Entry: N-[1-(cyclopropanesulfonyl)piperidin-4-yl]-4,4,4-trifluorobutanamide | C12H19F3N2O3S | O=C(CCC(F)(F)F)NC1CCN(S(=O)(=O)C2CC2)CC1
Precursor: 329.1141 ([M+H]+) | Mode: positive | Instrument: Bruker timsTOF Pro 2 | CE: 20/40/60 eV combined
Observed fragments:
{"Mz": [82.0657,84.0816,105.0011,124.1128,134.0275,188.0750,205.1011,329.1146], "intensity": [0.06,0.06,0.11,0.08,0.81,0.78,0.40,1.00], "annotation": ["C5H8N+","C5H10N+","C3H5O2S+","C8H14N+","C4H8NO2S+","","C8H17N2O2S+","C12H20F3N2O3S+"]}
